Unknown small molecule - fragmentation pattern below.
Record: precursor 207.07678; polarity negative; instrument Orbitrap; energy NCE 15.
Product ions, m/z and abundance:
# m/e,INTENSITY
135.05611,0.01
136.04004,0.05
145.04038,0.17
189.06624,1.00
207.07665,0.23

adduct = [M-H]-
precursor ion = C10H11N2O3-
formula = C10H12N2O3
rdbe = 6
groups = carboxylic acid, amide, aniline nitrogen, benzene ring
smiles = c1ccc(N)c(C(=O)NC(C)C(=O)O)c1
name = Anthraniloylalanin
